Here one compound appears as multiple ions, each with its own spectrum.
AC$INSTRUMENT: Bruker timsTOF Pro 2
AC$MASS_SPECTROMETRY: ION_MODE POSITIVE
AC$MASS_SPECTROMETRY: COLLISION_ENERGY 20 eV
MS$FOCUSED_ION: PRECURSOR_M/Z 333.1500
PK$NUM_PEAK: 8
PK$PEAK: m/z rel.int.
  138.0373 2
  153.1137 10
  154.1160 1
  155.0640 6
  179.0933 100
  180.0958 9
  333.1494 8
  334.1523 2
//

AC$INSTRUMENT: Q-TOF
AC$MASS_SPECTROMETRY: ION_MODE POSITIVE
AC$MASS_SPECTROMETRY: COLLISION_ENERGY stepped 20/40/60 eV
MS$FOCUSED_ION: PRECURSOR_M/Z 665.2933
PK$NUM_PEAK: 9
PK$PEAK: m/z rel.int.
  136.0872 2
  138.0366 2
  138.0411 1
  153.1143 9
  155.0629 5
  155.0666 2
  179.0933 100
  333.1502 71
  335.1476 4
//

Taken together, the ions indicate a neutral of 332.1427 from 333.1500 as [M+H]+, 332.1430 from 665.2933 as [2M+H]+.
formula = C15H20N6OS
fragments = from the [2M+H]+ precursor, 333.1502 C15H21N6OS+; 179.0933 C8H11N4O+; 155.0629 C7H11N2S+; 153.1143 C7H13N4+
smiles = O=C(NCCc1nnc2n1CCC2)NCc1csc(C2CC2)n1
